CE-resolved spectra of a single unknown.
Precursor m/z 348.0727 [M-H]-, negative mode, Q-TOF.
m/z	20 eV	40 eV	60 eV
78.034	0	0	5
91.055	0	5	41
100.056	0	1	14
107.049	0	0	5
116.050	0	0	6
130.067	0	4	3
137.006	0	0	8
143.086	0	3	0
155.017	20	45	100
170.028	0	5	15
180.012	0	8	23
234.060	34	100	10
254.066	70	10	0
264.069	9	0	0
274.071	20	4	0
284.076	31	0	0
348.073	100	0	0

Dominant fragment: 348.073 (C14H16F2NO5S-) at low energy, 155.017 (C7H7O2S-) at high energy.
Fragments	284.076 C13H15FNO3S-, 274.071 C12H14F2NO2S-, 254.066 C12H13FNO2S-, 234.060 C12H12NO2S-, 180.012 C8H6NO2S-, 170.028 C7H8NO2S-, 155.017 C7H7O2S-, 100.056 C5H7FN-
Formula	C14H17F2NO5S
Smiles	Cc1c(C(=O)O)cccc1S(=O)(=O)N1CCC(F)(F)C(CO)C1
